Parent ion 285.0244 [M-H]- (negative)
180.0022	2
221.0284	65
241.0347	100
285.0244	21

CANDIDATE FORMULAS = C12H9ClF2N2O2 (-1.3 ppm), C8H7F5N4S (+1.8 ppm), C13H13ClFO2P (-3.1 ppm); 24 CHNOPSFCl formulas within 5 ppm
FORMULA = C12H9ClF2N2O2
FRAGMENTS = 241.0347 C11H8ClF2N2-, 221.0284 C11H7ClFN2-
NEUTRAL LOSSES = CO2 (carbon dioxide) to 241.0347
SMILES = Cc1nn(-c2cccc(Cl)c2)c(C(F)F)c1C(=O)O
INSTRUMENT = Orbitrap ID-X
COLLISION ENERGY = NCE 15
